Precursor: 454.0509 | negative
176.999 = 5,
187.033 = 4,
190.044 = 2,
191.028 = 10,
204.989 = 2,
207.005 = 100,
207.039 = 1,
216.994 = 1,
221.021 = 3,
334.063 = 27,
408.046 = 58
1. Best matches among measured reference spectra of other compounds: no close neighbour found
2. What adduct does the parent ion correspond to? [M+HCOO]-
3. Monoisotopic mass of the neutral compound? 409.0530
4. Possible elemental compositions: C18H14F3N3OS2 (-0.8 ppm), C23H11N3O3S (+1.4 ppm), C21H13F2N3S2 (+2.0 ppm); 115 CHNOPSFCl formulas within 5 ppm
5. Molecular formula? C18H14F3N3OS2
6. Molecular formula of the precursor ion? C19H15F3N3O3S2-
7. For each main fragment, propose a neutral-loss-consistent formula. 408.046 C18H13F3N3OS2-
8. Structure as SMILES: N(C(=O)CSc1ncnc2sc3c(c12)CCC3)c1cccc(C(F)(F)F)c1
9. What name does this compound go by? 2-(6,7-dihydro-5H-cyclopenta[4,5]thieno[2,3-d]pyrimidin-4-ylsulfanyl)-N-[3-(trifluoromethyl)phenyl]acetamide
10. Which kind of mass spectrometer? Orbitrap ID-X, MSn scans merged into one pseudo-MS2
11. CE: NCE 15/20/40/60 merged
